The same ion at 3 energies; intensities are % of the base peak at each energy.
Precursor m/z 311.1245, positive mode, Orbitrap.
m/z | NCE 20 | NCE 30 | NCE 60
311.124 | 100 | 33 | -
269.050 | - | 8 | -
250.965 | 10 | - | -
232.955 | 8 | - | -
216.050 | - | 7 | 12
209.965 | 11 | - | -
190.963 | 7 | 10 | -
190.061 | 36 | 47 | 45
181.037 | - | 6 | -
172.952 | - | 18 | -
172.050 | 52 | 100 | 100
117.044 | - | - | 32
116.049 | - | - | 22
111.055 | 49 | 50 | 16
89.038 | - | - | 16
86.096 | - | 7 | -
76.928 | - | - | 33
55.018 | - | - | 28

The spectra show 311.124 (C15H15N6O2+) as the strongest signal at low energy, with 172.050 (C9H6N3O+) taking its place at high energy.
How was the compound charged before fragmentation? [M+H]+. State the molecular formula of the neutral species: C15H14N6O2. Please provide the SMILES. c1(C)noc(C2CN(C(=O)c3cnn(-c4ccccc4)n3)C2)n1.
